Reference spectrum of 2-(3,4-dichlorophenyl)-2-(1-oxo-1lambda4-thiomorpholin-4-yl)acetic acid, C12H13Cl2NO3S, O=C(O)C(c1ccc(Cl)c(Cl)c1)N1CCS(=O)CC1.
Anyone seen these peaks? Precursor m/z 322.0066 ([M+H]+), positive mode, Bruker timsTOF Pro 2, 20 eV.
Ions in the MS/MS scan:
mz|Abundance %
120.0483|100
322.0075|27
202.9662|13
276.0009|9
102.0372|3
200.0027|2
174.9735|2
Ion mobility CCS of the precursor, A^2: 171.8
